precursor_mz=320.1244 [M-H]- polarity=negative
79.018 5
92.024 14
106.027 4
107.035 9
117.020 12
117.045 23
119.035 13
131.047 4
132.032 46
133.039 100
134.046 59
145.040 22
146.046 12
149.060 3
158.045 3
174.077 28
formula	C16H15N7O
fragments	174.077 C8H8N5-; 134.046 C5H4N5-; 133.039 C7H5N2O-
groups	benzene ring, imidazole, pyrimidine
smiles	O=c1[nH]c2ccc(CNc3ncnc4c3ncn4C3CC3)cc2[nH]1
instrument	Bruker timsTOF Pro 2
collision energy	60 eV
ccs	191.2
